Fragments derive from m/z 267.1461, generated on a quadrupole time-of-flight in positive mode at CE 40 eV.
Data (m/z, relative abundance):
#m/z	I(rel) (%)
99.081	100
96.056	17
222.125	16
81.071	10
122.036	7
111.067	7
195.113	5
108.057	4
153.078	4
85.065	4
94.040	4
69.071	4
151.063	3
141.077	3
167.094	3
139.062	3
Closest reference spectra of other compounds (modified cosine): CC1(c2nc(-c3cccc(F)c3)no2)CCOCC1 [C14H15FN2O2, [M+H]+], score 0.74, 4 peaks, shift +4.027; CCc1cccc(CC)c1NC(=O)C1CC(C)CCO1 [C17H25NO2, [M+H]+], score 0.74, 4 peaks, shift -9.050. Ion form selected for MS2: [M+H]+. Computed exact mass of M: 266.1379. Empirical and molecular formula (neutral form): C12H18N4O3. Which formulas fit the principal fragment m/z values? 222.125 C11H16N3O2+, 99.081 C6H11O+, 96.056 C4H6N3+. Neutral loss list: CH3NO (formamide (or NH3 + CO)) to 222.125. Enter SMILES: CC1(C(=O)Nc2cnn(CC(N)=O)c2)CCCOC1. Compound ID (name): N-[1-(carbamoylmethyl)-1H-pyrazol-4-yl]-3-methyloxane-3-carboxamide.
